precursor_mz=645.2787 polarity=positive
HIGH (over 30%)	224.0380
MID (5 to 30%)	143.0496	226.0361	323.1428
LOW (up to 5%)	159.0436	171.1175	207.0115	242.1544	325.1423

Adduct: [2M+H]+
Formula: C16H22N2O3S
Rdbe: 7
Groups: amide; sulfonamide; benzene ring
Smiles: C=C(C)CN(CC)C(=O)c1cc2c(c(S(N)(=O)=O)c1)CCC2
Name: N-ethyl-N-(2-methylprop-2-en-1-yl)-7-sulfamoyl-2,3-dihydro-1H-indene-5-carboxamide
Instrument: Bruker timsTOF Pro 2
Collision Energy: 60 eV
Ccs: 241.2
